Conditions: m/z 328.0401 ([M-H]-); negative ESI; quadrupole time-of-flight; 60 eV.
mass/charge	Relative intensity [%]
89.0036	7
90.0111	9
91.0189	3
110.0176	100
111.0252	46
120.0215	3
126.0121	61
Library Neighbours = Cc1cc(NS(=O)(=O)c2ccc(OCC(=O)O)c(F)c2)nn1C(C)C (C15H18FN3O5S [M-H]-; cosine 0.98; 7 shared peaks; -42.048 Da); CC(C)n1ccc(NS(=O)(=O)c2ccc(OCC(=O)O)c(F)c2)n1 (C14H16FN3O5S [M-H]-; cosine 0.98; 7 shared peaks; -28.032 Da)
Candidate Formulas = C12H12FN3O5S (-2.4 ppm), C10H18Cl2N3O3P (+3.3 ppm), C12H9F2N3O6 (+4.4 ppm), C9H13F2N3O6S (-5.9 ppm), C8H11F3N5O4P (-8.2 ppm); 84 CHNOPSFCl formulas within 10 ppm
Formula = C12H12FN3O5S
Precursor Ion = C12H11FN3O5S-
Groups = carboxylic acid, sulfonamide, benzene ring, pyrazole, aryl fluoride
Smiles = Cn1ccc(NS(=O)(=O)c2ccc(OCC(=O)O)c(F)c2)n1
Name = 2-{2-fluoro-4-[(1-methyl-1H-pyrazol-3-yl)sulfamoyl]phenoxy}acetic acid
